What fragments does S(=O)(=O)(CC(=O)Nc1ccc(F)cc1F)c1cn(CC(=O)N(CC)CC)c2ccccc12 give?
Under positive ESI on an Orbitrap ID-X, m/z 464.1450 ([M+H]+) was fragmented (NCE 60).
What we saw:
#m/e,Abund
72.0441,6.7
72.0805,3.5
86.0962,2.3
100.0754,9.9
130.0648,100.0
144.0805,10.1
146.0598,89.3
229.1337,3.8
245.1283,2.3
